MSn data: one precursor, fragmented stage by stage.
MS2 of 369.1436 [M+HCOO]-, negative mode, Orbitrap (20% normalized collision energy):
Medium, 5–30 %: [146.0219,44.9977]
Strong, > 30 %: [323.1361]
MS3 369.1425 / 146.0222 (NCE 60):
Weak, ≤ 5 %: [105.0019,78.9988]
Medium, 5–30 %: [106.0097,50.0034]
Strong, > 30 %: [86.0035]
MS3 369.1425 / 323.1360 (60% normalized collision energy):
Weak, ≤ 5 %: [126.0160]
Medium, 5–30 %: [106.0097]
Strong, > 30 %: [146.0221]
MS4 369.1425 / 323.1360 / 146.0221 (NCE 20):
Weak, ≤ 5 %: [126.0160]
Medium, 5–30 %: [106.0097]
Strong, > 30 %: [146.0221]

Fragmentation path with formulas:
C18H20F3N2O3-, minus C12H17NO3 gives C6H3F3N-
C18H20F3N2O3-, minus CH2O2 gives C17H18F3N2O-, minus C11H15NO gives C6H3F3N-
Neutral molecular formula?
C17H19F3N2O
Structure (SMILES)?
O=C(Nc1ccc(F)c(F)c1F)NC12CC3CC(CC(C3)C1)C2
